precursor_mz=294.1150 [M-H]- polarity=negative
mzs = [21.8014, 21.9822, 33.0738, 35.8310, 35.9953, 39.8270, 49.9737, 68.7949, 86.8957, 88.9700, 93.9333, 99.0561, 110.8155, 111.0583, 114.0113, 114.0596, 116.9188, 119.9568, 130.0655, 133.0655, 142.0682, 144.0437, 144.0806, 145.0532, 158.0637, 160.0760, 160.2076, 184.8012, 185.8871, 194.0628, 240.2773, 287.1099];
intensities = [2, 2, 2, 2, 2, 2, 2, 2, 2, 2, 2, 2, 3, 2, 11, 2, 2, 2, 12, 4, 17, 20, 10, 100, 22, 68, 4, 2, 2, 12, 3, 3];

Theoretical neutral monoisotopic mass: 295.1220. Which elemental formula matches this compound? C15H18FNO4. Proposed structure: CC(C)(C(=O)N1CCOC(C(=O)O)C1)c1ccccc1F. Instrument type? Bruker timsTOF Pro 2. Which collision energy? 60 eV. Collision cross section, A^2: 167.1.
